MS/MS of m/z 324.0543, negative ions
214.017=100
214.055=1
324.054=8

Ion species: [M-H]-. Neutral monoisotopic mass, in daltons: 325.0620. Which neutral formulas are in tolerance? C14H15NO6S (-1.3 ppm), C10H11F4N5OS (-1.4 ppm), C8H14F3NO9 (-1.5 ppm), C12H13Cl2N7 (+1.9 ppm), C11H13F2NO8 (+2.0 ppm); 36 CHNOPSFCl formulas within 5 ppm. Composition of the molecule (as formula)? C14H15NO6S. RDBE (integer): 8. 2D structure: O=C(O)C1C=CC(NS(=O)(=O)c2ccc3c(c2)OCCO3)C1. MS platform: Orbitrap ID-X. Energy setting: 20% (normalized).
